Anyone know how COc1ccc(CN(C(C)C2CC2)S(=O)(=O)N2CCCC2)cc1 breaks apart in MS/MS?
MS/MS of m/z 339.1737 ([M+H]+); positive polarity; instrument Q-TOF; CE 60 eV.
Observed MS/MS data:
30-100%:
121.065 [C8H9O+]
5-30%:
77.039 [C6H5+], 78.047 [C6H6+], 91.055 [C7H7+]
0-5%:
106.042 [C7H6O+]
